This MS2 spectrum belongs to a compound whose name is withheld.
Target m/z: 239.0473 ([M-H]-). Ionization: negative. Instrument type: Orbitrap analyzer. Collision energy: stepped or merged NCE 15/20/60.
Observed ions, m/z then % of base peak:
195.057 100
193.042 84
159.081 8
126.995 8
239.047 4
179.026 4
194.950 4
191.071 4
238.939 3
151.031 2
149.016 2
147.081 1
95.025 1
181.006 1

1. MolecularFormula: C12H13ClO3
2. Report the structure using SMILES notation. O=C(O)C1(c2ccc(Cl)cc2)CCOCC1
